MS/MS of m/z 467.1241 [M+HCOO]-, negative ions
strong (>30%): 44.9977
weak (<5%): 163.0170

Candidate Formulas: C12H21F3N4O9 (-0.4 ppm), C18H28ClO7P (-0.5 ppm), C10H24ClFN8O5S (-0.9 ppm), C21H18F4N2O3 (+1.3 ppm), C19H23N2O7P (+3.8 ppm); 111 CHNOPSFCl formulas within 5 ppm
Formula: C21H18F4N2O3
Smiles: O=C1NCC2(CCN(C(=O)C(F)(F)c3cc(F)cc(F)c3)CC2)Oc2ccccc21
Instrument: Orbitrap ID-X
Collision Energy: NCE 60
